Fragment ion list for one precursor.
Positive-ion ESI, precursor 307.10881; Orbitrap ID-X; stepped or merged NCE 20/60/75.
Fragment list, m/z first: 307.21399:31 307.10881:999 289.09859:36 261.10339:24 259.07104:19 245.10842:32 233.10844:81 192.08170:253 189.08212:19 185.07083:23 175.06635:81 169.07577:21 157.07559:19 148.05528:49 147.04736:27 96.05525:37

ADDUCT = [M+H]+
NEUTRAL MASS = 306.1016
PRECURSOR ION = C15H16FN2O4+
FRAGMENTS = 289.09859 C15H14FN2O3+; 245.10842 C14H14FN2O+; 233.10844 C13H14FN2O+; 175.06635 C10H8FN2+; 148.05528 C9H7FN+
NEUTRAL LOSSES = H2O (water) to 289.09859
FORMULA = C15H15FN2O4
RDBE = 9
GROUPS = carboxylic acid, aniline nitrogen, benzene ring, pyridine, morpholine, aryl fluoride
SMILES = c1c(F)c(N2CCOCC2)cc2c1c(=O)c(C(=O)O)cn2C
